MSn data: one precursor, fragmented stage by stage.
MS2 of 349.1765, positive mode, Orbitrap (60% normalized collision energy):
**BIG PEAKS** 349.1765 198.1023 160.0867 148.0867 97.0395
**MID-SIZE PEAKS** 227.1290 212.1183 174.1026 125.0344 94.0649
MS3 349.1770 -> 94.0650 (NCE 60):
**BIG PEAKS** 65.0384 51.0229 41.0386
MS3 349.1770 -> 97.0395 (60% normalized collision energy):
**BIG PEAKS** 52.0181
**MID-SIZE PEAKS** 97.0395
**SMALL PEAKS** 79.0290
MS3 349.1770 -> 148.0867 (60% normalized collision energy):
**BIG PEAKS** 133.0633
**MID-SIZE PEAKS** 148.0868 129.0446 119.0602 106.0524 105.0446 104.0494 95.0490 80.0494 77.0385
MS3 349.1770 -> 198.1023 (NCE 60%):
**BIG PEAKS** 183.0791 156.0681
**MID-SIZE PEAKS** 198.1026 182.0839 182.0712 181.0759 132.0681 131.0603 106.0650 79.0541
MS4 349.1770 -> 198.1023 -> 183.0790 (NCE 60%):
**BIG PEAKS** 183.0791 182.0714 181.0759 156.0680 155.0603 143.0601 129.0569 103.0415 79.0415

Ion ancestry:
C19H21N6O+ -(C13H13N5O)-> C6H8N+
C19H21N6O+ -(C11H11N3O)-> C8H10N3+
C19H21N6O+ -(C7H9N3O)-> C12H12N3+ -(CH3)-> C11H9N3+
- Precursor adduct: [M+H]+
- Formula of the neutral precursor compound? C19H20N6O
- Chemical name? 1-methyl-2-[5-(pyrazine-2-carbonyl)-octahydropyrrolo[3,4-c]pyrrol-2-yl]-1H-1,3-benzodiazole
- Structure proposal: Cn1c(N2CC3CN(C(=O)c4cnccn4)CC3C2)nc2ccccc21
